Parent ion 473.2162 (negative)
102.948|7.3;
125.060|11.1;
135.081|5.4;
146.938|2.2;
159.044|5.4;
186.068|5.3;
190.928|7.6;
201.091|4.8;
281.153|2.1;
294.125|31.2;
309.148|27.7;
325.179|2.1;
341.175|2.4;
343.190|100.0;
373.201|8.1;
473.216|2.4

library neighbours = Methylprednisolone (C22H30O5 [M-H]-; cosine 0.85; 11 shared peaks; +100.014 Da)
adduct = [M-H]-
candidate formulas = C15H36ClN8O5P (0.0 ppm), C24H40Cl2N2OS (-0.8 ppm), C26H34O8 (-4.0 ppm), C22H39ClN4OS2 (-4.0 ppm); 103 CHNOPSFCl formulas within 5 ppm
formula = C26H34O8
fragments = 373.201 C22H29O5-; 343.190 C21H27O4-; 309.148 C20H21O3-; 294.125 C19H18O3-; 186.068 C12H10O2-; 159.044 C10H7O2-; 135.081 C9H11O-; 125.060 C7H9O2-
groups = carboxylic acid, ester, ketone, alcohol, steroid-type tetracycle
smiles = C12CC(C)C3=CC(=O)C=CC3(C)C1C(O)CC1(C)C2CCC1(O)C(=O)COC(=O)CCC(=O)O
name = Methylprednisolone hemisuccinate
instrument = Orbitrap ID-X
collision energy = stepped or merged NCE 15/20/60
